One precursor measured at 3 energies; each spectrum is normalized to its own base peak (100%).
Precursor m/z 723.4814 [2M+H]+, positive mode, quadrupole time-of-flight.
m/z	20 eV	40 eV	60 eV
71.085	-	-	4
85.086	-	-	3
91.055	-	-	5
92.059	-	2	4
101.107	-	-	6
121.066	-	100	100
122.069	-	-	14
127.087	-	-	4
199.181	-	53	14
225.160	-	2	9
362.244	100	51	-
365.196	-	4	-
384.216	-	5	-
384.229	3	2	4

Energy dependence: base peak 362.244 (C20H32N3O3+) at low CE -> 121.066 (C8H9O+) at high CE.
What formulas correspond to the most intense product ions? 362.244 C20H32N3O3+, 199.181 C11H23N2O+, 121.066 C8H9O+. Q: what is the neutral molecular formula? C20H31N3O3. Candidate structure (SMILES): C(NC(=O)NC1CCN(C(=O)C(CC)CC)CC1)c1ccccc1OC.
